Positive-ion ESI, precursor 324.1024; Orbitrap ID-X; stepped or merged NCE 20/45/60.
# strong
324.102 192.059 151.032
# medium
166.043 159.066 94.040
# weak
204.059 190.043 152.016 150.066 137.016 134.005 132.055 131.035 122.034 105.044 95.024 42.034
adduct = [M+H]+
precursor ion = C15H14N7S+
fragments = 192.059 C9H10N3S+; 190.043 C9H8N3S+; 166.043 C7H8N3S+; 159.066 C8H7N4+; 131.035 C6H3N4+; 94.040 C4H4N3+
formula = C15H13N7S
smiles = CN(c1ncnc2ccsc12)C1CN(c2nccnc2C#N)C1
